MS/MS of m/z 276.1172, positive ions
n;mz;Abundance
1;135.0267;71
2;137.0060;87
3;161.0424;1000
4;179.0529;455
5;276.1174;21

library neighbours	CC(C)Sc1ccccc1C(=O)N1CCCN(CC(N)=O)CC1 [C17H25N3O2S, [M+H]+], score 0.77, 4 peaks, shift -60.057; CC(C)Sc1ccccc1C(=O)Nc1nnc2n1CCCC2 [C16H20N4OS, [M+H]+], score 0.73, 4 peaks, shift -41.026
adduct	[M+H]+
candidate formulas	C14H17N3OS (+2.5 ppm), C12H19FNO3P (+4.6 ppm), C7H14FN9S (+8.1 ppm), C16H15F2NO (-8.2 ppm), C8H17ClF3N5 (-9.2 ppm); 26 CHNOPSFCl formulas within 10 ppm
formula	C14H17N3OS
fragments	179.0529 C10H11OS+; 161.0424 C10H9S+; 137.0060 C7H5OS+; 135.0267 C8H7S+
smiles	Cc1cc(NC(=O)c2ccccc2SC(C)C)[nH]n1
instrument	Bruker timsTOF Pro 2
collision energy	20 eV
ccs	162.3
